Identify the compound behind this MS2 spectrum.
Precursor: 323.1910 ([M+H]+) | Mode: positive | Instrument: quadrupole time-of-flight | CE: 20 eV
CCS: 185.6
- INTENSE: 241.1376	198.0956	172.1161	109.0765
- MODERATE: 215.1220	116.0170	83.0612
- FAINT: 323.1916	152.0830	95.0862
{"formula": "C16H26N4OS", "groups": "urea, thioether, pyrazole", "smiles": "CC(NC(=O)N1CCSC2(CCCCC2)C1)c1cnn(C)c1"}
